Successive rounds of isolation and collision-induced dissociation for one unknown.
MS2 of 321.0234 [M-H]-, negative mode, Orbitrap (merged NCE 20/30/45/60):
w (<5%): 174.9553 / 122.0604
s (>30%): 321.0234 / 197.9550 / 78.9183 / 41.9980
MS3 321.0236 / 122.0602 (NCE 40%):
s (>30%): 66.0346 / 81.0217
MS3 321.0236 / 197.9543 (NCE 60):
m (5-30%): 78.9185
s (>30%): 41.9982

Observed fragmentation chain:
C14H14BrN2O2-, minus C7H6BrNO gives C7H8NO-
Write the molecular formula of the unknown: C14H15BrN2O2. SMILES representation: O=C(NC1CC(=O)N(C2CC2)C1)c1ccc(Br)cc1.
